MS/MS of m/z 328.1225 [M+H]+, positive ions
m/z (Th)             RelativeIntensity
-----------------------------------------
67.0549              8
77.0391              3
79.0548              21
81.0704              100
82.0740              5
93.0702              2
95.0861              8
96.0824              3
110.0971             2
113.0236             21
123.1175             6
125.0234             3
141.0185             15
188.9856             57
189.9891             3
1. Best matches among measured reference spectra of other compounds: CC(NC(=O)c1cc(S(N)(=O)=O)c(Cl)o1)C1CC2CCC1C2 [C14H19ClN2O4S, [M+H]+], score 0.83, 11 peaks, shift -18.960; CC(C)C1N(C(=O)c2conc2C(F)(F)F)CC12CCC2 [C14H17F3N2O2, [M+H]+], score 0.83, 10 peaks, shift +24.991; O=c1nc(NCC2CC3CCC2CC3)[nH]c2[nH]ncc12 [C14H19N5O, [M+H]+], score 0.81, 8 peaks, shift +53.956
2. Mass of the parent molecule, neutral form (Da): 327.1140
3. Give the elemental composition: C15H21NO5S
4. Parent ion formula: C15H22NO5S+
5. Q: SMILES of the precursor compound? COC(=O)c1coc(S(=O)(=O)N2CCCC3(CCCC3)C2)c1
6. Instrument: Bruker timsTOF Pro 2
7. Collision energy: 40 eV
